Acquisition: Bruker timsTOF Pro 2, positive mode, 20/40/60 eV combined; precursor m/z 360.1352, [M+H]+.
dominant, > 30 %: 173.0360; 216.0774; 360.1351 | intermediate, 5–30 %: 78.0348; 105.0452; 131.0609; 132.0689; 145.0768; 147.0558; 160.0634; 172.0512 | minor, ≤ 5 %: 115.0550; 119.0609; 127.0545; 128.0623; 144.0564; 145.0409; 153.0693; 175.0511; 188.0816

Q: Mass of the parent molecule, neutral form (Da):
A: 359.1270
Q: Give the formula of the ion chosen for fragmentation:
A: C21H18N3O3+
Q: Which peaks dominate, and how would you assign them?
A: 216.0774 C11H10N3O2+; 173.0360 C9H5N2O2+; 172.0512 C9H6N3O+; 147.0558 C8H7N2O+; 131.0609 C8H7N2+
Q: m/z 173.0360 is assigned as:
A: C9H5N2O2+
Q: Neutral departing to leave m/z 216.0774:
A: C10H8O
Q: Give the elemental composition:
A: C21H17N3O3
Q: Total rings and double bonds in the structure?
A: 15
Q: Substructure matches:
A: amide; benzene ring; pyridine; pyrimidine
Q: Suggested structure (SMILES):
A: O=c1c(C(=O)NCCOc2cccc3ccccc23)cnc2ccccn12
